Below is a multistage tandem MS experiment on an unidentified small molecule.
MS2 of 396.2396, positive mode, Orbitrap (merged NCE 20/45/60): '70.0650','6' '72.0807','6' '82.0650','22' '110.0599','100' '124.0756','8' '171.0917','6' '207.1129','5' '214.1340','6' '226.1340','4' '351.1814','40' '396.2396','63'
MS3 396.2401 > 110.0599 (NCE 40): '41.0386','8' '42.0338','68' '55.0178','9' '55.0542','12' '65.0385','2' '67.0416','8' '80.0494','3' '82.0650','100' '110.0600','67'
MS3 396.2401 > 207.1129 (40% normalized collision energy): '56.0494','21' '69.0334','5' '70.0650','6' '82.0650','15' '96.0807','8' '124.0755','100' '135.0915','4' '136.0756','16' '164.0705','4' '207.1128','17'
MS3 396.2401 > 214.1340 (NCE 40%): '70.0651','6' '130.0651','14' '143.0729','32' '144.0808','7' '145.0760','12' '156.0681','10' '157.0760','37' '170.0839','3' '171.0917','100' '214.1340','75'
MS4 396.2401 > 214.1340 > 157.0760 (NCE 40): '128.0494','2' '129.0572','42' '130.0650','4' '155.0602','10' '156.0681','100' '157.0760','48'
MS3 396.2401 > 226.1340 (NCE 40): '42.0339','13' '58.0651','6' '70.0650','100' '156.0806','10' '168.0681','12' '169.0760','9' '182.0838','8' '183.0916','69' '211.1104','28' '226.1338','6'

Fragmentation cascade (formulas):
C22H30N5O2+ -(C16H22N4O)-> C6H8NO+
C22H30N5O2+ -(C11H15N3)-> C11H15N2O2+
C22H30N5O2+ -(C9H14N2O2)-> C13H16N3+ -(C3H7N)-> C10H9N2+
C22H30N5O2+ -(C8H14N2O2)-> C14H16N3+
1. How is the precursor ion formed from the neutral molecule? [M+H]+
2. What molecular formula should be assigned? C22H29N5O2
3. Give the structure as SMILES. CN(C)CCN1CC(C(=O)N2CCN(c3ccnc4ccccc34)CC2)CC1=O
